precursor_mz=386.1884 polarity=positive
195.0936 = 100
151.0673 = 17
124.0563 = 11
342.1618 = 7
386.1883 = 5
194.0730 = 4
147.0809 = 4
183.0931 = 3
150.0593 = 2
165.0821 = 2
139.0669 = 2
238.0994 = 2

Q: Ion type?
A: [M+H]+
Q: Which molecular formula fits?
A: C21H24FN3O3
Q: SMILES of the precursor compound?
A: Cc1cc2c(cc1C)OC(C(=O)NCc1cnc(N3CCOCC3)c(F)c1)C2
Q: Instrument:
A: Bruker timsTOF Pro 2
Q: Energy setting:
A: 40 eV
Q: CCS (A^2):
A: 192.4
